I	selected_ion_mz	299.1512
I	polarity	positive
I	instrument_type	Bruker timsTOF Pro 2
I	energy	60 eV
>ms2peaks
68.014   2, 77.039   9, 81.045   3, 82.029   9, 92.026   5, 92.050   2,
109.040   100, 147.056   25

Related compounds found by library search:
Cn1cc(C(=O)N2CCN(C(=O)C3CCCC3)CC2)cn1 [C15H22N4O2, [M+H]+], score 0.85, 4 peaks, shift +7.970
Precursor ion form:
[M+H]+
State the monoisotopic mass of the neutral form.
298.1430
Elemental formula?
C16H18N4O2
Which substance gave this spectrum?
3-(4-methoxyphenyl)-5-[5-methyl-1-(propan-2-yl)-1H-pyrazol-4-yl]-1,2,4-oxadiazole
Output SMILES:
COc1ccc(-c2noc(-c3cnn(C(C)C)c3C)n2)cc1
